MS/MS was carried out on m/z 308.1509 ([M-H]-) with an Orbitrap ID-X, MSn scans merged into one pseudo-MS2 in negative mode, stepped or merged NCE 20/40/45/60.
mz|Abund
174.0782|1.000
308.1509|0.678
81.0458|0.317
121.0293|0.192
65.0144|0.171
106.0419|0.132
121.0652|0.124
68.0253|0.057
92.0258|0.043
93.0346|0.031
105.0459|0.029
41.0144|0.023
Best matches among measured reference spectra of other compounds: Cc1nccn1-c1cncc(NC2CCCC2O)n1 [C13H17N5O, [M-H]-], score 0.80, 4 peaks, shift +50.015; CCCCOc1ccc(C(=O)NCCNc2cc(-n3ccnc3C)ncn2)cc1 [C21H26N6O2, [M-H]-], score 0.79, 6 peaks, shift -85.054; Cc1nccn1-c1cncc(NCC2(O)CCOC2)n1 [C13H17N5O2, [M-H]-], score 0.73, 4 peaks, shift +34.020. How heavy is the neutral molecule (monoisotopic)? 309.1590. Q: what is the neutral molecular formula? C17H19N5O. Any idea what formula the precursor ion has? C17H18N5O-. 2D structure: COc1cccc(CCNc2cc(-n3ccnc3C)ncn2)c1. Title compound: N-[2-(3-methoxyphenyl)ethyl]-6-(2-methyl-1H-imidazol-1-yl)pyrimidin-4-amine.
